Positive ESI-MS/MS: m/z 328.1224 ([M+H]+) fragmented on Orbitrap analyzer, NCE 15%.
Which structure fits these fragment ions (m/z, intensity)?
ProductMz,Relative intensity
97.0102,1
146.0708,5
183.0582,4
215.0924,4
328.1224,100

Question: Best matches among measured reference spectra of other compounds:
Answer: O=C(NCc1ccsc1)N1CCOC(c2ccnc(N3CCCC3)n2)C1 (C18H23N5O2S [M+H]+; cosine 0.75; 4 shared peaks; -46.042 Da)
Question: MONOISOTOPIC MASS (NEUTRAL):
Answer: 327.1154
Question: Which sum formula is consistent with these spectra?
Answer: C16H17N5OS
Question: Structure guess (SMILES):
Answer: O=C(NCCn1cc(-c2ccncc2)cn1)NCc1cccs1
Question: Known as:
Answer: 3-{2-[4-(pyridin-4-yl)-1H-pyrazol-1-yl]ethyl}-1-[(thiophen-2-yl)methyl]urea
